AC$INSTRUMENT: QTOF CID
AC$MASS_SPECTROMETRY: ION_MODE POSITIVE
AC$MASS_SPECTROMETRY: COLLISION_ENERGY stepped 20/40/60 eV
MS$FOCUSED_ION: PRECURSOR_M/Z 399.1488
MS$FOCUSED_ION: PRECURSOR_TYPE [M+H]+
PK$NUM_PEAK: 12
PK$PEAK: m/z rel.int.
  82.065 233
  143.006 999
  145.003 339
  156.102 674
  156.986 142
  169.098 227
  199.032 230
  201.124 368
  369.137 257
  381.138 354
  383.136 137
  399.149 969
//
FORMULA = C19H24ClFN2O4
SMILES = N(C1CCCN(CCC(=O)OC)C1=O)C1CCOC1c1ccc(Cl)c(F)c1
